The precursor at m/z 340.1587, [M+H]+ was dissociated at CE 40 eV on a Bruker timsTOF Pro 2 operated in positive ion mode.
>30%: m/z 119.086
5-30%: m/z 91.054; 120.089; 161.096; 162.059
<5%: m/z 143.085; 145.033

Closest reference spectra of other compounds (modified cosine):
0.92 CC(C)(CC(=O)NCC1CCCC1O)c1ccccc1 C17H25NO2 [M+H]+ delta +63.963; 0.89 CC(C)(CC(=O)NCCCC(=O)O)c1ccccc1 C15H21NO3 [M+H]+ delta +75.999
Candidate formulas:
C18H21N5S (-1.0 ppm), C7H21ClF3N9O (+1.3 ppm), C17H25NO4S (+2.9 ppm), C10H22FN7O3S (+7.5 ppm), C17H22FNO5 (+9.5 ppm); 42 CHNOPSFCl formulas within 10 ppm
State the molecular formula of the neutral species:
C17H25NO4S
Fragment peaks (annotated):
162.059 C6H12NO2S+, 161.096 C11H13O+, 119.086 C9H11+
Number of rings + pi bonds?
6
Any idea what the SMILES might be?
CC(C)(CC(=O)NCC1(O)CCS(=O)(=O)CC1)c1ccccc1
